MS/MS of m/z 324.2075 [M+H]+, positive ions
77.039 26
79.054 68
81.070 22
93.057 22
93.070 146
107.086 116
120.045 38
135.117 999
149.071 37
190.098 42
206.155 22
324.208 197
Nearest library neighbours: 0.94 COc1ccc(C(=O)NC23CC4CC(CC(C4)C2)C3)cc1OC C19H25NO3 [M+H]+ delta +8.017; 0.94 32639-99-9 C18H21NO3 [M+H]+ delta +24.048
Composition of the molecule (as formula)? C20H25N3O
What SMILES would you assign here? N#CCCN(C(=O)Cc1cccnc1)C12CC3CC(CC(C3)C1)C2
Which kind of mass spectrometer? Bruker timsTOF Pro 2
Which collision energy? 40 eV
Collision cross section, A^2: 181.7
